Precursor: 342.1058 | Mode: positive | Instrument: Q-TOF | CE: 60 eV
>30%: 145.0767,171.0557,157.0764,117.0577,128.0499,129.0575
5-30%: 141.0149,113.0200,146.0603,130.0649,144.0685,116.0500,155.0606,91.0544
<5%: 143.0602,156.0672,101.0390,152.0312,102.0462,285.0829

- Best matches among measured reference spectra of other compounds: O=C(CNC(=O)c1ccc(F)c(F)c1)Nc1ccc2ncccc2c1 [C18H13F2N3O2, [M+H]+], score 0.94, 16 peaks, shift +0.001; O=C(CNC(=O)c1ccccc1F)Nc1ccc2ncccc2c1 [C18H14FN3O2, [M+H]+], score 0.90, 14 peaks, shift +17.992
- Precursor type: [M+H]+
- Which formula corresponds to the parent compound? C18H13F2N3O2
- MS2 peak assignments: 171.0557 C10H7N2O+; 157.0764 C10H9N2+; 128.0499 C9H6N+
- Connectivity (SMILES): O=C(CNC(=O)c1cc(F)cc(F)c1)Nc1ccc2ncccc2c1
